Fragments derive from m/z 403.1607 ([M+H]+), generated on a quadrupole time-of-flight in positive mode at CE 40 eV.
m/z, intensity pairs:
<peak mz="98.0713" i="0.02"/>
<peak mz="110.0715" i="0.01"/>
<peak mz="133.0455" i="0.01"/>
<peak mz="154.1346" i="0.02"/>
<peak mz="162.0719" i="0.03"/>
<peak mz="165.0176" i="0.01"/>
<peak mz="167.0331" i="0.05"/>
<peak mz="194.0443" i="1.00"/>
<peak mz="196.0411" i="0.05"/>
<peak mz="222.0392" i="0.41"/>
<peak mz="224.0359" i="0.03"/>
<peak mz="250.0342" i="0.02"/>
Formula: C20H23FN4O2S
Groups: amide; benzene ring; pyrazole; thiazole; aryl fluoride
Smiles: CCC(C)n1nc(NC(=O)Cn2c(-c3ccc(F)cc3)c(C)sc2=O)cc1C
